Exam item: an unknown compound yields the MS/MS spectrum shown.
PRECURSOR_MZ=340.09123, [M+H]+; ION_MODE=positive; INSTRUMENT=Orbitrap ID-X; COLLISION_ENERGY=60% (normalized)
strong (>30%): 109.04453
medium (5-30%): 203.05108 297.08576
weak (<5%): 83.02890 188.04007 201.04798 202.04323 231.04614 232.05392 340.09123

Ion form [M+H]+; neutral M computed as 340.09123 - 1.0073 = 339.0840.
Mass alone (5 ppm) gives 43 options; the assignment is C18H14FN3OS, error -0.6 ppm, RDBE 13.
MS2 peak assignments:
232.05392 C11H10N3OS+, loss of C7H5F
203.05108 C10H9N3S+, loss of C8H6FO
109.04453 C7H6F+, loss of C11H9N3OS; fluorobenzyl
Assigned: 3-(4-fluorobenzyl)-7,9-dimethylpyrido[3',2':4,5]thieno[3,2-d]pyrimidin-4(3H)-one / C18H14FN3OS / Cc1cc(C)c2c(n1)sc1c(=O)n(Cc3ccc(F)cc3)cnc12
